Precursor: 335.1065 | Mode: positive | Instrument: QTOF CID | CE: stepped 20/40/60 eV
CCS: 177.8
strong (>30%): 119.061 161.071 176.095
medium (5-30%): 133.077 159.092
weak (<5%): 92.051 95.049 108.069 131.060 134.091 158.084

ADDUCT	[M+H]+
FORMULA	C16H18N2O4S
SMILES	Cc1cc(S(=O)(=O)N2c3ccccc3NC(=O)CC2C)c(C)o1
